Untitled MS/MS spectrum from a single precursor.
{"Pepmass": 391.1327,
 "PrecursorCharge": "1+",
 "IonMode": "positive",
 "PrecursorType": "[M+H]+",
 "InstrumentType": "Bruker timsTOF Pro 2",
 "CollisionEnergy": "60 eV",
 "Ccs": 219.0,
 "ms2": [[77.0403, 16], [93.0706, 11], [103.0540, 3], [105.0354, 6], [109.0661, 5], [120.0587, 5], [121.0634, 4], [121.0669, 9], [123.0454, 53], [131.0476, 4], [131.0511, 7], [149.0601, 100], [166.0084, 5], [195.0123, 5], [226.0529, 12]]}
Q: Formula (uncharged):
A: C19H22N2O5S
Q: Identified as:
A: N-[(2,3-dihydro-1,4-benzodioxin-6-yl)methyl]-3,4-dimethyl-5-(methylsulfamoyl)benzamide
Q: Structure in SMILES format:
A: O=S(=O)(NC)c1cc(C(=O)NCc2ccc3c(c2)OCCO3)cc(C)c1C
